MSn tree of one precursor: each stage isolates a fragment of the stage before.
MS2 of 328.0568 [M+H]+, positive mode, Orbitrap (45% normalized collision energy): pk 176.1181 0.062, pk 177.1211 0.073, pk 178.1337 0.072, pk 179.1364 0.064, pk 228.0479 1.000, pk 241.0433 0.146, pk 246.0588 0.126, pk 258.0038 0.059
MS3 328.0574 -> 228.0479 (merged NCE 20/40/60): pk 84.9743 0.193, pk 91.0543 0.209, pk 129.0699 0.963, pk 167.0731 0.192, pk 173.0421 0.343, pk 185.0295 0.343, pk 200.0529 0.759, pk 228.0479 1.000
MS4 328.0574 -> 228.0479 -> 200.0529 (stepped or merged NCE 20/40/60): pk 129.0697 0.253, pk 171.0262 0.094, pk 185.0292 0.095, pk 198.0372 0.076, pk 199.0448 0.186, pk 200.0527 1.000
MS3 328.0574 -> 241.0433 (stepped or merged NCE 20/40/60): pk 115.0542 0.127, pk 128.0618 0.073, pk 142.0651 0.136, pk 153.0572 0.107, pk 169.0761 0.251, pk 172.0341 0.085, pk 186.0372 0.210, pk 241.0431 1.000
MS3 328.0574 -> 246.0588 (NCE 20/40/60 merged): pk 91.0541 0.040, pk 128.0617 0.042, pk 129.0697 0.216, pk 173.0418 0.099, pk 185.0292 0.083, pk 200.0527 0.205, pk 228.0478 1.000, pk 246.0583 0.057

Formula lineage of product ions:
C16H14N3OS2+ -(C3H5NS)-> C13H9N2OS+
formula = C16H13N3OS2
smiles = CC1=Nn2c(nc3cc(-c4ccc(C)cc4)sc3c2=O)SC1
